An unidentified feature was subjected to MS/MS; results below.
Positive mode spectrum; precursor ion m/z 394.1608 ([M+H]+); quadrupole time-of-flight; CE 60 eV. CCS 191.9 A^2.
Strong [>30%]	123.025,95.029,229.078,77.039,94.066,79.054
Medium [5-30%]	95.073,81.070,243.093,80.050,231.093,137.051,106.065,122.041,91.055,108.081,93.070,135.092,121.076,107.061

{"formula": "C19H24FN3O3S", "smiles": "n1nc(C2CC23CCN(S(=O)(=O)CCCC)CC3)oc1-c1cccc(F)c1", "name": "6-(butane-1-sulfonyl)-1-[5-(3-fluorophenyl)-1,3,4-oxadiazol-2-yl]-6-azaspiro[2.5]octane"}
